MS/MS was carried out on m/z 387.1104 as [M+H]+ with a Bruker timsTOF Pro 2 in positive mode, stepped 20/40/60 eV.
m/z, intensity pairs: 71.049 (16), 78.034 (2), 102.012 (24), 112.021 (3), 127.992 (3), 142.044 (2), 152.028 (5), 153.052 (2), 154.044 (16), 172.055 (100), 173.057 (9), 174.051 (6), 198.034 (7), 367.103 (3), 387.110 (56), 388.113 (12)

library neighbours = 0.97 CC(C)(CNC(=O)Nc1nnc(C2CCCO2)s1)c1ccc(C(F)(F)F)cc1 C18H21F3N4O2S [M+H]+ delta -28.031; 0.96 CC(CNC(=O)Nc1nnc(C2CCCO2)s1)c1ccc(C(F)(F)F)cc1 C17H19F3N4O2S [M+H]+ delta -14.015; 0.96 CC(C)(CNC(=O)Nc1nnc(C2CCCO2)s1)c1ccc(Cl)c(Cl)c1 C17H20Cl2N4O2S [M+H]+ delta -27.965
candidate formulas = C14H11F5N8 (+1.1 ppm), C16H17F3N4O2S (+1.8 ppm), C12H22F4O7S (+2.3 ppm), C16H15ClN8O2 (+6.4 ppm), C16H29Cl2O2PS (+7.3 ppm); 169 CHNOPSFCl formulas within 10 ppm
formula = C16H17F3N4O2S
name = 3-[5-(oxolan-2-yl)-1,3,4-thiadiazol-2-yl]-1-{2-[4-(trifluoromethyl)phenyl]ethyl}urea
smiles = O=C(NCCc1ccc(C(F)(F)F)cc1)Nc1nnc(C2CCCO2)s1
